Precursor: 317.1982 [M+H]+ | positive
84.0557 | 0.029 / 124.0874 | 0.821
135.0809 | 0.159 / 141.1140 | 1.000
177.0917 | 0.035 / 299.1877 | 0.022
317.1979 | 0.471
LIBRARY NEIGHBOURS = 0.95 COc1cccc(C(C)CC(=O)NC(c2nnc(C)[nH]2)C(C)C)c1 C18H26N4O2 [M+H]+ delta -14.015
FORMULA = C17H24N4O2
FRAGMENTS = 177.0917 C11H13O2+, 141.1140 C6H13N4+, 135.0809 C9H11O+, 124.0874 C6H10N3+
GROUPS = amide; methoxy; benzene ring
SMILES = CCC(NC(=O)CC(C)c1cccc(OC)c1)c1nc(C)n[nH]1
INSTRUMENT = Bruker timsTOF Pro 2
COLLISION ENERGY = 20 eV
CCS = 172.3
